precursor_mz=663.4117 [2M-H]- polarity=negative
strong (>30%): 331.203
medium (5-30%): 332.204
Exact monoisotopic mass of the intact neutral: 332.2100. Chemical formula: C19H28N2O3. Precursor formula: C38H55N4O6-. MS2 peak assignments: 331.203 C19H27N2O3-. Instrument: Bruker timsTOF Pro 2. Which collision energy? 40 eV. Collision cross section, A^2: 257.7.
